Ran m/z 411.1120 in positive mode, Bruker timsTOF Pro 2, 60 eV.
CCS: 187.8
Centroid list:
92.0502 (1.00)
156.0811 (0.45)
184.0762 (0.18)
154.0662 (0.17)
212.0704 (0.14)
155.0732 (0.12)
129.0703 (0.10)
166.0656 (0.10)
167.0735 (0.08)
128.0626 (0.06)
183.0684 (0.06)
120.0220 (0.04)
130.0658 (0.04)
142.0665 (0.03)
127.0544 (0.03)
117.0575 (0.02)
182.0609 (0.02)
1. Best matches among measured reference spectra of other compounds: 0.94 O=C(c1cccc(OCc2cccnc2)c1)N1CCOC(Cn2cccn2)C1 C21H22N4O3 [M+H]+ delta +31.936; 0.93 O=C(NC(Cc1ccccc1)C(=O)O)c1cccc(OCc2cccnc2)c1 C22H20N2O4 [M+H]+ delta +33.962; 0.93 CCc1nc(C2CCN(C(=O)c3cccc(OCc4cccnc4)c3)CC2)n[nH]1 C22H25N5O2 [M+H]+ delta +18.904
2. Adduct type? [M+H]+
3. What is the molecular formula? C22H19ClN2O4
4. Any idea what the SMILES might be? c1c(OCc2cccnc2)cccc1C(=O)NC(Cc1ccccc1Cl)C(=O)O
5. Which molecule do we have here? 3-(2-chlorophenyl)-2-({3-[(pyridin-3-yl)methoxy]phenyl}formamido)propanoic acid
